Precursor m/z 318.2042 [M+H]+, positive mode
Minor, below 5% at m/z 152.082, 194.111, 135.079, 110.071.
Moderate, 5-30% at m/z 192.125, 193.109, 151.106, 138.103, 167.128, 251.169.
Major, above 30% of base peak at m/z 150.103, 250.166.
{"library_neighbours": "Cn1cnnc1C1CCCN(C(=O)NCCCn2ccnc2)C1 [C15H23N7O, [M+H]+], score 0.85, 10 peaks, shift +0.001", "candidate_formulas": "C15H23N7O (+1.6 ppm), C14H27F4NO2 (-2.7 ppm), C10H23F4N7 (+5.7 ppm); 15 CHNOPSFCl formulas within 10 ppm", "formula": "C15H23N7O", "precursor_ion": "C15H24N7O+", "groups": "urea, piperidine, imidazole", "smiles": "CC(Cn1ccnc1)NC(=O)N1CCCC(c2nncn2C)C1", "name": "N-[1-(1H-imidazol-1-yl)propan-2-yl]-3-(4-methyl-4H-1,2,4-triazol-3-yl)piperidine-1-carboxamide", "instrument": "Bruker timsTOF Pro 2", "collision_energy": "40 eV", "ccs": "168.1"}
